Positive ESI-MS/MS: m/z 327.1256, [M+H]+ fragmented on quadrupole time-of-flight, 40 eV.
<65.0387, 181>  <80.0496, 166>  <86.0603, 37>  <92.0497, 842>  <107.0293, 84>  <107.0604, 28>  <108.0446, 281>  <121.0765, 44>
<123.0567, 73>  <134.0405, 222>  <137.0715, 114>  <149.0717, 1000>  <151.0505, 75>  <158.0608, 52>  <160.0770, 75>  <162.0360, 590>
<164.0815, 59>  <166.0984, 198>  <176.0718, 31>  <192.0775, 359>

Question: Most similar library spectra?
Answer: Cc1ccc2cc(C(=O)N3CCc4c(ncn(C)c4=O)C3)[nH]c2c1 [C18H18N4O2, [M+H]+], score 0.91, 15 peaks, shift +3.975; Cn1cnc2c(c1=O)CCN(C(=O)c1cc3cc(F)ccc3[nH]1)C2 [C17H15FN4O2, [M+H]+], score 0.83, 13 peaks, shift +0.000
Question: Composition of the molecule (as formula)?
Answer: C17H15FN4O2
Question: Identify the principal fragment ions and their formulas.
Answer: 192.0775 C9H10N3O2+, 162.0360 C9H5FNO+, 108.0446 C6H6NO+
Question: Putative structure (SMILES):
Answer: C1Cc2c(ncn(C)c2=O)CN1C(=O)c1cc2c(F)cccc2[nH]1
